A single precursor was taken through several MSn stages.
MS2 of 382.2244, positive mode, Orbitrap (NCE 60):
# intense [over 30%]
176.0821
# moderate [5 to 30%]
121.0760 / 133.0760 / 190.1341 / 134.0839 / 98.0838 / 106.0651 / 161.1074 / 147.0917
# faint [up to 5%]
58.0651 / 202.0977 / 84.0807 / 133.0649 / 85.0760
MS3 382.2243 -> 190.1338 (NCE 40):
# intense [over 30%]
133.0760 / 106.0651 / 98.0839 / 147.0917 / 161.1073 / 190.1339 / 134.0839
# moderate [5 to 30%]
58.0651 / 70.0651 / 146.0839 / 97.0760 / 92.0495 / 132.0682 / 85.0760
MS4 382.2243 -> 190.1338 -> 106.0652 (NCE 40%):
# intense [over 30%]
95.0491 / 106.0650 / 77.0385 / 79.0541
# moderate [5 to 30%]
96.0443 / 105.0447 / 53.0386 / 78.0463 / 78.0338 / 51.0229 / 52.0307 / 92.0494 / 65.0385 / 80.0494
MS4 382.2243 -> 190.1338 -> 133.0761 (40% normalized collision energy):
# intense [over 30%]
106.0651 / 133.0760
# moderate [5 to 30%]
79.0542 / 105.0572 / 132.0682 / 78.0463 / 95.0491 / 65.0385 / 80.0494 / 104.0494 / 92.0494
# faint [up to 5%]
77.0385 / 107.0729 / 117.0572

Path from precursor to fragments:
C21H28N5O2+ -(C10H12N2O2)-> C11H16N3+ -(C4H8N2)-> C7H8N+
C21H28N5O2+ -(C10H12N2O2)-> C11H16N3+ -(C3H7N)-> C8H9N2+
{"adduct": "[M+H]+", "formula": "C21H27N5O2", "smiles": "CN1CCN(c2ccc(CNC(=O)NC3c4ccccc4CC3O)cn2)CC1"}
